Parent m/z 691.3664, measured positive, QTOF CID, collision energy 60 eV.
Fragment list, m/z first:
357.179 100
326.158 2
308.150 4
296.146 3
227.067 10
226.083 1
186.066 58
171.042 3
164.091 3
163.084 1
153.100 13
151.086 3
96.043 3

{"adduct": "[2M+Na]+", "formula": "C18H26N2O4", "fragments": "357.179 C18H26N2NaO4+; 227.067 C12H12NaO3+; 153.100 C6H14N2NaO+; 151.086 C8H11N2O+; 96.043 C3H7NNaO+", "smiles": "CC=Cc1ccc(OCC(=O)N2CCN(CCO)CC2)c(OC)c1"}
